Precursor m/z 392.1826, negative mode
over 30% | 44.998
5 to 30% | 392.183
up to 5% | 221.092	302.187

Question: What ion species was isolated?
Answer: [M+HCOO]-
Question: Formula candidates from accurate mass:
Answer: C18H25N3O4 (-0.3 ppm), C15H29ClF3NO2 (+1.5 ppm), C18H31ClFNS (-1.7 ppm); 20 CHNOPSFCl formulas within 5 ppm
Question: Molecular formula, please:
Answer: C18H25N3O4
Question: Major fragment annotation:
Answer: 302.187 C17H24N3O2-; 221.092 C11H13N2O3-; 44.998 CHO2-
Question: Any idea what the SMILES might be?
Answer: COc1ccc(N2CC(CNC(=O)NC3CCCCC3)OC2=O)cc1
Question: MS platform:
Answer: Orbitrap ID-X
Question: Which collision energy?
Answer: 15% (normalized)
